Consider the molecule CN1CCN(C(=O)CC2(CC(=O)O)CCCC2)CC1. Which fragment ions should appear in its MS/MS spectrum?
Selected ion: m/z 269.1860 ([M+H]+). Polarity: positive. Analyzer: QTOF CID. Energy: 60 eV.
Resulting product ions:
65.039:4 67.055:25 70.065:4 77.039:19 79.054:51 81.070:100 85.065:3 91.055:2 93.070:8 95.086:35 99.092:10 101.108:45 105.070:4 109.065:11 127.087:3
Collision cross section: 160.1
